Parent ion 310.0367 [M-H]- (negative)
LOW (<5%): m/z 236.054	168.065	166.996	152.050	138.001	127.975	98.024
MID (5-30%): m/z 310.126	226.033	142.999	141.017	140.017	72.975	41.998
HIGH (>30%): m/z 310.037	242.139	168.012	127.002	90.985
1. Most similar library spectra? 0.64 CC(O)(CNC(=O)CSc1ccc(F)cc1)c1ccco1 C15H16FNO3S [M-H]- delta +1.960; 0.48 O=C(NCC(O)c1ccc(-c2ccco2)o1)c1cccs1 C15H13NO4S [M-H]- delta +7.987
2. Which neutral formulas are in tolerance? C11H12F3NO4S (+0.2 ppm), C9H15ClN3O5P (+0.6 ppm), C9H14F5NOS2 (+0.9 ppm), C9H7ClFN9O (-2.0 ppm), C14H14FNO2S2 (-3.3 ppm); 34 CHNOPSFCl formulas within 5 ppm
3. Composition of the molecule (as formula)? C14H14FNO2S2
4. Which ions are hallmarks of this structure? 41.998 = cyanate
5. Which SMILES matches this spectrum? O=C(CSc1ccc(F)cc1)NCC(O)c1ccsc1
6. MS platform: Orbitrap ID-X
7. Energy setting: NCE 20%
